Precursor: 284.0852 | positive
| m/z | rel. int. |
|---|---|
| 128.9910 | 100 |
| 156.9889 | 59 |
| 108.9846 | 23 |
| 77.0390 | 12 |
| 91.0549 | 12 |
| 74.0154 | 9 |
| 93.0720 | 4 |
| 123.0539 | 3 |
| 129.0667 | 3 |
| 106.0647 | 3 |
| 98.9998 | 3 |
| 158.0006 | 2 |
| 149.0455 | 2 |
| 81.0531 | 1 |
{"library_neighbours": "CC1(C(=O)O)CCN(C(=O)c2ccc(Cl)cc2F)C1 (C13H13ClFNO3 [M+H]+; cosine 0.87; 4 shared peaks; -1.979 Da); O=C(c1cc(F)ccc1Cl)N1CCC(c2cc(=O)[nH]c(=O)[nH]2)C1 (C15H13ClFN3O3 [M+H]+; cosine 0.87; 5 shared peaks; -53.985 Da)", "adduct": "[M+H-H2O]+", "candidate_formulas": "C14H17ClFNO3 (+1.3 ppm), C11H18ClF2NO4 (-2.5 ppm), C17H16ClNO2 (+5.1 ppm), C12H17Cl2N5 (+7.9 ppm); 45 CHNOPSFCl formulas within 10 ppm", "formula": "C14H17ClFNO3", "fragments": "128.9910 C6H3ClF+, 77.0390 C6H5+, 74.0154 C6H2+", "smiles": "C(=O)(O)C(CNC(=O)c1cccc(F)c1Cl)CC(C)C", "instrument": "Bruker timsTOF Pro 2", "collision_energy": "60 eV", "ccs": "164.9"}
